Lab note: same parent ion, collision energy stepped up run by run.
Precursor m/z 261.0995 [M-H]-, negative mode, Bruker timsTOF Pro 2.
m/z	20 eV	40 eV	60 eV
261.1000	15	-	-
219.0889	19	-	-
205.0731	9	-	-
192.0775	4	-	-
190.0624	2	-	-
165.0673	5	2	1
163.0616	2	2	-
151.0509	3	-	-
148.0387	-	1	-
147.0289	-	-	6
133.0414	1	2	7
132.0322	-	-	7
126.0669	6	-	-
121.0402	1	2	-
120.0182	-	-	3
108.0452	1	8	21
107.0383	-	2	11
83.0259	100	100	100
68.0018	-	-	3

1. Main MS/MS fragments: 219.0889 C10H11N4O2-; 108.0452 C6H6NO-; 83.0259 C3H3N2O-
2. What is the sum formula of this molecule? C12H14N4O3
3. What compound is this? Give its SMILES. Cc1nc(CN(C)C(=O)c2cncc(C)c2O)no1
